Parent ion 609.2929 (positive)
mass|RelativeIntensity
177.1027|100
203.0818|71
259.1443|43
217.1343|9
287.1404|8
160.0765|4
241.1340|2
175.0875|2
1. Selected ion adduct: [2M+H]+
2. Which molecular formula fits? C16H20N2O4
3. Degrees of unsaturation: 8
4. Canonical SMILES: CC(C)(CC(=O)Nc1cccc(N2CCCC2=O)c1)C(=O)O
5. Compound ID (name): 2,2-dimethyl-3-{[3-(2-oxopyrrolidin-1-yl)phenyl]carbamoyl}propanoic acid
6. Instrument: Bruker timsTOF Pro 2
7. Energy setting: 60 eV
8. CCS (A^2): 234.2
